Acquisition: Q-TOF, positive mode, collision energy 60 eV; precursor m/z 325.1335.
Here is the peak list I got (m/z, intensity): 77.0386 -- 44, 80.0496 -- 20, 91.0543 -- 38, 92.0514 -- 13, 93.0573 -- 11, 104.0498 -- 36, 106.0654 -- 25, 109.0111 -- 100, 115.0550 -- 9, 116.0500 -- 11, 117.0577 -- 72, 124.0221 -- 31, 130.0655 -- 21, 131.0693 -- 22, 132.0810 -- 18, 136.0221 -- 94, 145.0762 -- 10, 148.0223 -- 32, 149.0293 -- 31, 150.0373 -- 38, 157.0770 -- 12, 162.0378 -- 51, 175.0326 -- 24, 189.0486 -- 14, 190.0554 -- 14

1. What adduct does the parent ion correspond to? [M+H]+
2. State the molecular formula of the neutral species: C14H20N4O3S
3. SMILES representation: c1cccc(S(N)(=O)=O)c1N1CCN(C(=O)NC2CC2)CC1
4. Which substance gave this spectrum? N-cyclopropyl-4-(2-sulfamoylphenyl)piperazine-1-carboxamide
